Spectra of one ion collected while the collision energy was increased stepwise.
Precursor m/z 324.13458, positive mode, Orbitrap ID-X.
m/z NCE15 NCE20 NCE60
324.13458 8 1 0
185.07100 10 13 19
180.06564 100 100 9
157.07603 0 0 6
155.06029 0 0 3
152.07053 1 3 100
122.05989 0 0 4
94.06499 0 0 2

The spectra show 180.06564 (C9H10NO3+) as the strongest signal at low energy, with 152.07053 (C8H10NO2+) taking its place at high energy.
adduct	[M+H]+
fragments	185.07100 C11H9N2O+; 180.06564 C9H10NO3+; 152.07053 C8H10NO2+
formula	C18H17N3O3
smiles	Cc1cc(=O)c(OCC(=O)Nc2cccc3cccnc23)cn1C
